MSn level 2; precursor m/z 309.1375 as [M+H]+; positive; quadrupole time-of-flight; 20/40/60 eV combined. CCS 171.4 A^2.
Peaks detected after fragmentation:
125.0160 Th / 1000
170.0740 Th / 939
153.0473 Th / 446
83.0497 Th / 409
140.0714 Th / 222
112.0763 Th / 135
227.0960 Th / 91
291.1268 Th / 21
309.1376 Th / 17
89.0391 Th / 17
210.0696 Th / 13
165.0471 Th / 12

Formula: C16H21ClN2O2
Smiles: CC(Cc1ccccc1Cl)NC(=O)CNC(=O)C1CC1C
Name: N-[1-(2-chlorophenyl)propan-2-yl]-2-[(2-methylcyclopropyl)formamido]acetamide
